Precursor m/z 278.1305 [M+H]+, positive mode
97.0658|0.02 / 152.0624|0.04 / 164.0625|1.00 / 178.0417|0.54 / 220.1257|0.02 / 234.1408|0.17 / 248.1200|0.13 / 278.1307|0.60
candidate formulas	C7H16FN9S (-0.4 ppm), C14H16FN3O2 (+2.1 ppm), C11H20ClF4N (+4.3 ppm); 17 CHNOPSFCl formulas within 10 ppm
formula	C14H16FN3O2
groups	amide; benzene ring; imidazole; aryl fluoride
smiles	CC(C)C1(C(=O)Nc2nc3ccc(F)cc3[nH]2)COC1
instrument	Bruker timsTOF Pro 2
collision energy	20 eV
ccs	168.1
